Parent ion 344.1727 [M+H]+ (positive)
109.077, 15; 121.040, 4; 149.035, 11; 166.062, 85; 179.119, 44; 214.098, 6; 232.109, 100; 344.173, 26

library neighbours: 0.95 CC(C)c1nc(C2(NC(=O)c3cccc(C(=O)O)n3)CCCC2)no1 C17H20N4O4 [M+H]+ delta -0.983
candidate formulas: C15H26N3O4P (-2.0 ppm), C17H21N5O3 (+2.9 ppm), C13H25F3N3O2P (+5.2 ppm), C11H26ClN5O5 (+9.3 ppm); 42 CHNOPSFCl formulas within 10 ppm
formula: C17H21N5O3
name: N2-{1-[5-(propan-2-yl)-1,2,4-oxadiazol-3-yl]cyclopentyl}pyridine-2,5-dicarboxamide
smiles: CC(C)c1nc(C2(NC(=O)c3ccc(C(N)=O)cn3)CCCC2)no1
instrument: Bruker timsTOF Pro 2
collision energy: 20 eV
ccs: 186.8
